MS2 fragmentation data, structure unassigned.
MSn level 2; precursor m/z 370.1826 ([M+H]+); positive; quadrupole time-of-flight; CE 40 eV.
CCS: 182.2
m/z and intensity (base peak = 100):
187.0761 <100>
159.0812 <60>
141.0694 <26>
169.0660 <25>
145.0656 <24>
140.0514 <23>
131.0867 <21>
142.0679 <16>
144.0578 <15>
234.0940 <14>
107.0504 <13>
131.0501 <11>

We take [M+H]+, so the intact neutral weighs 370.1826 - 1.0073 = 369.1753 Da.
Taking C22H24FNO3 from the 56 candidates at 10 ppm (+3.5 ppm error, RDBE 11).
Diagnostic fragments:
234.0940 C13H13FNO2+, loss of C9H12O
142.0679 C7H9FNO+, loss of C15H16O2
141.0694 C11H9+, loss of C11H16FNO3
140.0514 C7H7FNO+, loss of C15H18O2
Assign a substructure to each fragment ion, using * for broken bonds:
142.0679 *N(*)c1ccc(OC)c(F)c1
140.0514 *N(*)c1ccc(OC)c(F)c1
The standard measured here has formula C22H24FNO3 and structure N(C(=O)C1CC12CCOc1ccccc12)(c1ccc(OC)c(F)c1)C(C)C.
